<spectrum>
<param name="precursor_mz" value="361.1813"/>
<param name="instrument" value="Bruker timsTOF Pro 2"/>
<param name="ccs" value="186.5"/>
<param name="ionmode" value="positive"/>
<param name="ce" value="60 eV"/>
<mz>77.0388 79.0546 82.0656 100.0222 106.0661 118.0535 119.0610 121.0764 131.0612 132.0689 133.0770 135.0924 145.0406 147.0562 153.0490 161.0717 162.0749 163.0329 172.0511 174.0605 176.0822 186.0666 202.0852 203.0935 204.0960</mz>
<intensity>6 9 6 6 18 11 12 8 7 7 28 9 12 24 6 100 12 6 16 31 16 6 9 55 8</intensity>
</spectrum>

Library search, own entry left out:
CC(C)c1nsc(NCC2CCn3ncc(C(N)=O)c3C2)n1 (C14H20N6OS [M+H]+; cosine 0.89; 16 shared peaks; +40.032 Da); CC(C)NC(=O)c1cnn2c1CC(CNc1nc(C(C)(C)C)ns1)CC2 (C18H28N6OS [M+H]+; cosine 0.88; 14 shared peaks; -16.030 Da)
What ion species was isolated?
[M+H]+
Possible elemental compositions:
C17H24N6OS (+2.2 ppm), C15H30ClFO6 (+7.0 ppm), C17H29FN2OS2 (+9.7 ppm); 62 CHNOPSFCl formulas within 10 ppm
Give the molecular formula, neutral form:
C17H24N6OS
Annotated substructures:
amide, pyrazole
Suggested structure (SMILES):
CC(C)NC(=O)c1cnn2c1CC(CNc1nc(C3CC3)ns1)CC2
